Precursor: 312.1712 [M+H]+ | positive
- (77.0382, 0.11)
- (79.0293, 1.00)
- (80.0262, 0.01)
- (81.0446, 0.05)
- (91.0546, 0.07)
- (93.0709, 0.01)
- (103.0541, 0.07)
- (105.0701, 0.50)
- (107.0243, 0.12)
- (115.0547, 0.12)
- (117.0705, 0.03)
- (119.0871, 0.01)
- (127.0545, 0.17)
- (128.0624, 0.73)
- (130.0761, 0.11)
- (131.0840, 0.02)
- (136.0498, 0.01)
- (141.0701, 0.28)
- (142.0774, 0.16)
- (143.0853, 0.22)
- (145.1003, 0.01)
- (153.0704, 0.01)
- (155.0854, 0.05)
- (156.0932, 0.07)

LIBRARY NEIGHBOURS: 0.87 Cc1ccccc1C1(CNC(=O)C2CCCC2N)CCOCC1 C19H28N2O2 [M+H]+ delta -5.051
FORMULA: C18H21N3O2
DIAGNOSTIC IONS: 77.0382 = phenyl
SMILES: Cc1ccc(C2OCCCC2CNC(=O)c2cnccn2)cc1
NAME: N-{[2-(4-methylphenyl)oxan-3-yl]methyl}pyrazine-2-carboxamide
INSTRUMENT: Bruker timsTOF Pro 2
COLLISION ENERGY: 60 eV
CCS: 176.4
